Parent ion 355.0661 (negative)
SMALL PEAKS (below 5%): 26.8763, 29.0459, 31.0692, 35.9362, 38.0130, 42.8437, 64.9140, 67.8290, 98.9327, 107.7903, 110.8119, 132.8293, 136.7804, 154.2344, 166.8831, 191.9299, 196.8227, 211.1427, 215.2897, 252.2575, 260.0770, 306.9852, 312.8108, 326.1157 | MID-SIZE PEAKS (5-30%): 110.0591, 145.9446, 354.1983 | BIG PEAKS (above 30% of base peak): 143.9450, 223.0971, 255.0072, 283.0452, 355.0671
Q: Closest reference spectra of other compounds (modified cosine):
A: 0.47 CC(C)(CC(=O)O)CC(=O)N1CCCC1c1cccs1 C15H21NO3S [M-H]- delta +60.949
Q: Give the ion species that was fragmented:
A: [M-H]-
Q: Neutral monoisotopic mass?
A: 356.0736
Q: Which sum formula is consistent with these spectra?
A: C15H21BrN2O3
Q: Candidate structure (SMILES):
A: CCn1cc(Br)cc1C(=O)N1CCCC(CCC(=O)O)C1
Q: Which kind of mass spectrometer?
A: Bruker timsTOF Pro 2
Q: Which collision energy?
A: 20/40/60 eV combined
Q: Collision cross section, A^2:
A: 186.1
